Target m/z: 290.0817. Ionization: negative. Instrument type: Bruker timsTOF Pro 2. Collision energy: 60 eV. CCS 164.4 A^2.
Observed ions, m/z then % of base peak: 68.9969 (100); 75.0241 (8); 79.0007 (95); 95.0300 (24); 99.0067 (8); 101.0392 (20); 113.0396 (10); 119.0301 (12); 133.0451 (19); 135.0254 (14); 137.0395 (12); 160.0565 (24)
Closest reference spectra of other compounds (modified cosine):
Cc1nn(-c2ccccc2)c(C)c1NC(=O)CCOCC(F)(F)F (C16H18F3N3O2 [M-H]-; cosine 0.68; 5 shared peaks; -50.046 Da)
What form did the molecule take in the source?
[M-H]-
Elemental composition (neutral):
C13H13F4NO2
What's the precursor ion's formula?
C13H12F4NO2-
Which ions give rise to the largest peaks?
160.0565 C10H7FN-, 101.0392 C8H5-, 95.0300 C6H4F-, 79.0007 C2HF2O-, 68.9969 CF3-
Which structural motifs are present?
amide; benzene ring; trifluoromethyl; aryl fluoride
Which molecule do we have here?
N-[2-(3-fluorophenyl)cyclopropyl]-2-(2,2,2-trifluoroethoxy)acetamide
Putative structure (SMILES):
O=C(COCC(F)(F)F)NC1CC1c1cccc(F)c1
